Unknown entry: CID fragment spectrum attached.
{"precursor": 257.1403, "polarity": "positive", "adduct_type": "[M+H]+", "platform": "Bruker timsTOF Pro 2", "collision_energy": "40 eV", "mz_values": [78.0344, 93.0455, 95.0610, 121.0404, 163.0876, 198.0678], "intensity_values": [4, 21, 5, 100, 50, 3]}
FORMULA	C14H16N4O
SMILES	CC(C)Nc1ccc(C(=O)Nc2ccccn2)cn1
